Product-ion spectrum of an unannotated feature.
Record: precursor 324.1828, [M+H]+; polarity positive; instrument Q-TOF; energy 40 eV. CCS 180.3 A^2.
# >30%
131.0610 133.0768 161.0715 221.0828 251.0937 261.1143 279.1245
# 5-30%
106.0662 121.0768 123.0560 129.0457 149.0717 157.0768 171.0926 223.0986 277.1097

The [M+H]+ assignment implies a neutral mass of 324.1828 - 1.0073 = 323.1755 Da.
Candidates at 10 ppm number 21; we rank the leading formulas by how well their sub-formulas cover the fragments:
C18H21N5O +2.8 ppm, 92%
C16H26N3O2P -2.3 ppm, 60%
C15H22FN5O2 -0.7 ppm, 59%
C15H25N5OS -7.6 ppm, 59%
Fragment-based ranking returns C18H21N5O; error = +2.8 ppm, RDBE = 11.
Top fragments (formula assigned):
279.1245 C16H15N4O+, loss of dimethylamine or ethylamine (C2H7N)
261.1143 C16H13N4+, loss of C2H9NO
251.0937 C14H11N4O+, loss of C4H11N
221.0828 C13H9N4+, loss of C5H13NO
161.0715 C9H9N2O+, loss of C9H13N3
133.0768 C8H9N2+, loss of C10H13N3O
131.0610 C8H7N2+, loss of C10H15N3O
Conclusion: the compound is CN(C)C(=O)c1c[nH]nc1C1CCCN(c2ccc(C#N)cc2)C1, formula C18H21N5O.
Other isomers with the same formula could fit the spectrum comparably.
